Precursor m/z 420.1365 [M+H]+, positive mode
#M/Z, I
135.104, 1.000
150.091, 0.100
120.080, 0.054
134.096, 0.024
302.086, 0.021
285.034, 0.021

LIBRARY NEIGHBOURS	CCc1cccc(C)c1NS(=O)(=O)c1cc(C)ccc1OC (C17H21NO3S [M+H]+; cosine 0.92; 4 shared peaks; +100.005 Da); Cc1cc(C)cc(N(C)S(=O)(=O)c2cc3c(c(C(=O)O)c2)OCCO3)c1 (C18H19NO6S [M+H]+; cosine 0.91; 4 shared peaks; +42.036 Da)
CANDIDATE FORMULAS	C16H18FN9O2S (+1.0 ppm), C23H21N3O3S (-2.7 ppm), C17H20F3N3O6 (-2.9 ppm); 95 CHNOPSFCl formulas within 5 ppm
FORMULA	C23H21N3O3S
FRAGMENTS	135.104 C9H13N+, 120.080 C8H10N+
GROUPS	aniline nitrogen; sulfonamide; benzene ring
SMILES	CCc1ccccc1N(C)S(=O)(=O)c1ccccc1-c1nc(-c2ccccc2)no1
NAME	N-(2-ETHYLPHENYL)-N-METHYL-2-(3-PHENYL-1,2,4-OXADIAZOL-5-YL)BENZENE-1-SULFONAMIDE
INSTRUMENT	Orbitrap ID-X
COLLISION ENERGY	NCE 30%
